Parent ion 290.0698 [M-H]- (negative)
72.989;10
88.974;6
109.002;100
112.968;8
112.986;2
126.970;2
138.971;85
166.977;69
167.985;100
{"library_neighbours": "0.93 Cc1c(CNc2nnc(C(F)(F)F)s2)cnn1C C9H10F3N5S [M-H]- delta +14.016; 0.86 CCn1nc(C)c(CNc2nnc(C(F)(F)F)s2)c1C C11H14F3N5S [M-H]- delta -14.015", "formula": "C10H12F3N5S", "fragments": "167.985 C3HF3N3S-", "smiles": "Cc1nn(C)c(C)c1CNc1nnc(C(F)(F)F)s1", "instrument": "Bruker timsTOF Pro 2", "collision_energy": "40 eV", "ccs": "163.1"}
